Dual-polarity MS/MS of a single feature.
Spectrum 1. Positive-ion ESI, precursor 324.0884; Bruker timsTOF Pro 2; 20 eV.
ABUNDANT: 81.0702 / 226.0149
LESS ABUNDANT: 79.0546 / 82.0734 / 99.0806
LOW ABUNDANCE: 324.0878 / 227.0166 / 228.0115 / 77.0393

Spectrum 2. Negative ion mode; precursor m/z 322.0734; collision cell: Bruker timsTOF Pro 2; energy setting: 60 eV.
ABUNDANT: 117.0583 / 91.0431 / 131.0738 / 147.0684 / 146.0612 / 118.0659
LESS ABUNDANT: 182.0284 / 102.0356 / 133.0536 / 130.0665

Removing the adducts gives 323.0811 from 324.0884 as [M+H]+, 323.0807 from 322.0734 as [M-H]-.
FORMULA: C13H16F3NO3S
FRAGMENTS: from the [M-H]- precursor, 182.0284 C8H8NO2S-, 131.0738 C9H9N-, 118.0659 C8H8N-, 117.0583 C8H7N-, 91.0431 C6H5N-
SMILES: O=S(=O)(c1ccc(NC2CCC(O)CC2)cc1)C(F)(F)F
NAME: 4-[(4-trifluoromethanesulfonylphenyl)amino]cyclohexan-1-ol
